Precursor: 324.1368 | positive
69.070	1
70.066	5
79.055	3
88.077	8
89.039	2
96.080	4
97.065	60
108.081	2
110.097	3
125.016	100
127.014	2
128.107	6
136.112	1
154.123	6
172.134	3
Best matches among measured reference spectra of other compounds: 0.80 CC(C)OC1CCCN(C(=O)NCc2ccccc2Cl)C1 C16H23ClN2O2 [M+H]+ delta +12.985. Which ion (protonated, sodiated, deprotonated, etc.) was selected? [M+H]+. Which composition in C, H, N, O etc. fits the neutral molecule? C17H22ClNO3. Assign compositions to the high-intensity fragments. 125.016 C7H6Cl+; 97.065 C6H9O+; 88.077 C4H10NO+. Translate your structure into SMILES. CC1CN(C(=O)Cc2ccccc2Cl)CC2(CCOC2C)O1. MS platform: Bruker timsTOF Pro 2. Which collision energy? 40 eV. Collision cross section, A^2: 173.9.
